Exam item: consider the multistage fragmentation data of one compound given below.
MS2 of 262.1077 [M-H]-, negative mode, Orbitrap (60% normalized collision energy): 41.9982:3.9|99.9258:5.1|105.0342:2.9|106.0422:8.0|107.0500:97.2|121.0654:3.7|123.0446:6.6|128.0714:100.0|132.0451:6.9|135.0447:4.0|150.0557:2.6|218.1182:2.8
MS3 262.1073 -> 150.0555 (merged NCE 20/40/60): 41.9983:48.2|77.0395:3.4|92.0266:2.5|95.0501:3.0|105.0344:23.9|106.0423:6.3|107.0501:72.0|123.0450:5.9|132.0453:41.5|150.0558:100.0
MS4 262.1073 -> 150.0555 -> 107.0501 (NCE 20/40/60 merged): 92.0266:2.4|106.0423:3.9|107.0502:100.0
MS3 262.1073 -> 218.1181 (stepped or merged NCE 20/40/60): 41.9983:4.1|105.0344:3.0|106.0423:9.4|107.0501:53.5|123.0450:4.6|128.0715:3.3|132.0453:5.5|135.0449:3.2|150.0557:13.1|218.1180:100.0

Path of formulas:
C14H16NO4- -(C6H8O2)-> C8H8NO2- -(CHNO)-> C7H7O-
C14H16NO4- -(CO2)-> C13H16NO2-
1. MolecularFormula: C14H17NO4
2. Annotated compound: 1-(2-hydroxy-5-methylbenzoyl)piperidine-4-carboxylic acid
3. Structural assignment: Cc1ccc(O)c(C(=O)N2CCC(C(=O)O)CC2)c1
